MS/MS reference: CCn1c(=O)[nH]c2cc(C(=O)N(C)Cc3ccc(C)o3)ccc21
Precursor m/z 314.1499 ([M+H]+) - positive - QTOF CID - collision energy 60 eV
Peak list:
# Abundant
133.0405 [C7H5N2O+] / 95.0501 [C6H7O+]
# Less abundant
189.0664 [C10H9N2O2+] / 161.0718 [C9H9N2O+] / 161.0358 [C8H5N2O2+] / 146.0482 [C8H6N2O+] / 135.0561 [C7H7N2O+] / 105.0454 [C6H5N2+]
